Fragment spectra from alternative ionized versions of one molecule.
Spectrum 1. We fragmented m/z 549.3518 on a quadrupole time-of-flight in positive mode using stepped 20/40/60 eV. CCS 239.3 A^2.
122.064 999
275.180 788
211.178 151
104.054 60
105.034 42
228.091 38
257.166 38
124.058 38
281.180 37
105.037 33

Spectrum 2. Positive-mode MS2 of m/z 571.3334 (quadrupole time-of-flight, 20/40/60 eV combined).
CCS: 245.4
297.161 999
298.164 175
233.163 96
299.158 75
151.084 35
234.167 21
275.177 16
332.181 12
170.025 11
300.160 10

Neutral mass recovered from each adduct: 274.1723 from 549.3518 as [2M+H]+, 274.1721 from 571.3334 as [2M+Na]+.
Empirical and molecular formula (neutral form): C13H26N2O2S
Major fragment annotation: from the [2M+Na]+ precursor, 297.161 C13H26N2NaO2S+; 233.163 C12H22N2NaO+; 151.084 C6H12N2NaO+
Proposed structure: CC(CS(C)=O)NC(=O)NCCC1CCCCC1
